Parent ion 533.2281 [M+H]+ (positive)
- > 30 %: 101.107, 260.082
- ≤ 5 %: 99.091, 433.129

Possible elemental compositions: C24H46Cl2O4S2 (-1.2 ppm), C22H40Cl2F2N4O2S (-1.7 ppm), C29H27F3N6O (+1.8 ppm), C19H35ClF2N6O7 (-2.9 ppm); 198 CHNOPSFCl formulas within 5 ppm. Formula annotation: C29H27F3N6O. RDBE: 18. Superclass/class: Benzene and substituted derivatives / Anilides. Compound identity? Ponatinib. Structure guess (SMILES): Cc1ccc(C(=O)Nc2ccc(CN3CCN(C)CC3)c(C(F)(F)F)c2)cc1C#Cc1cnc2cccnn12. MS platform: Orbitrap ID-X. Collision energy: NCE 30.
